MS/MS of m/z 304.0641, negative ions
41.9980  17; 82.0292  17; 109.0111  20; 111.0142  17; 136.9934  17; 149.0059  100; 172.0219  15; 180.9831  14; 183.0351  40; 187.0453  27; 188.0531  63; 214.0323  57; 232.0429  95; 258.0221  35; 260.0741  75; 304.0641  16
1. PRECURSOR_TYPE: [M-H]-
2. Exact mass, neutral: 305.0722
3. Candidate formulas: C9H18Cl2FN3O3 (+1.5 ppm), C18H12ClN3 (-2.0 ppm), C15H15NO4S (-2.6 ppm), C15H12FNO5 (+4.7 ppm); 25 CHNOPSFCl formulas within 5 ppm
4. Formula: C15H15NO4S
5. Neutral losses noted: CO2 (carbon dioxide) to 260.0741
6. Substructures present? ester, benzene ring, pyridine
7. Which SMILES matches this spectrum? CCOC(=O)c1c(C)[nH]c(=O)c(Sc2ccccc2)c1O
8. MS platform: Orbitrap ID-X
9. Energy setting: NCE 45%
